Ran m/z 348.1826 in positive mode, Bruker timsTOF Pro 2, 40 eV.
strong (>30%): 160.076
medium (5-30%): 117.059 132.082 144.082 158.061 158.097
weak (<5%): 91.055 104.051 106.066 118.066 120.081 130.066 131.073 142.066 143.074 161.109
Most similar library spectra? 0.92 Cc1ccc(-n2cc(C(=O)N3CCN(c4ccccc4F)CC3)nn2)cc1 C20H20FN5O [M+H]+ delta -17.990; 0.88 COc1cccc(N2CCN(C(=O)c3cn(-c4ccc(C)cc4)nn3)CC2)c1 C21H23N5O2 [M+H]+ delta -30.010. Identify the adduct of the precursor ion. [M+H]+. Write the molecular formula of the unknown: C20H21N5O. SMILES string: c1(N2CCN(C(=O)c3cn(-c4ccc(C)cc4)nn3)CC2)ccccc1.
